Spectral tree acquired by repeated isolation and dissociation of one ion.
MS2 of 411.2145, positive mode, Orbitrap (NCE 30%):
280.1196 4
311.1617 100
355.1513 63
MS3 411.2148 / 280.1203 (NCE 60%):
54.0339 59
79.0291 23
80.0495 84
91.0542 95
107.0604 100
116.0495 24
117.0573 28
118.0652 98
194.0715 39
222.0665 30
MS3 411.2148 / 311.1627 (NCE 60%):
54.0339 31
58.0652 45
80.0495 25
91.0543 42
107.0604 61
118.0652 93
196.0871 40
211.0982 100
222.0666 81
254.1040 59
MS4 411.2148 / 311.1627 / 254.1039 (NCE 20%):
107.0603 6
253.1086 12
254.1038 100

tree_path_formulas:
C21H27N6O3+, minus C6H13NO2 gives C15H14N5O+
C21H27N6O3+, minus C5H8O2 gives C16H19N6O+, minus C3H7N gives C13H12N5O+
So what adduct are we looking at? [M+H]+. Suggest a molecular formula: C21H26N6O3. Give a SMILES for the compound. CN(CCNc1ccc2ncc(-c3ccc(C(N)=O)cc3)n2n1)C(=O)OC(C)(C)C.
